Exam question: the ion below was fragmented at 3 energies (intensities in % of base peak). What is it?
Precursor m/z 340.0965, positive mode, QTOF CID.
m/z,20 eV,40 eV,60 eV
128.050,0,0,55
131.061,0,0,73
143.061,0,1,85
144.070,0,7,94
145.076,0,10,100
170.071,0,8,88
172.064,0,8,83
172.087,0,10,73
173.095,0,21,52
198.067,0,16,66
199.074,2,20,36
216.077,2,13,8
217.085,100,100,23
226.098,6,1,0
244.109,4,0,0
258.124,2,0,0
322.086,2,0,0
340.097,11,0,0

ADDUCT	[M+H]+
FRAGMENTS	216.077 C11H10N3O2+; 198.067 C11H8N3O+; 172.087 C10H10N3+; 170.071 C10H8N3+; 145.076 C9H9N2+; 144.070 C9H8N2+; 143.061 C9H7N2+
FORMULA	C14H17N3O5S
SMILES	COCCS(=O)(=O)Nc1ccc(-c2nn(C)cc2C(=O)O)cc1
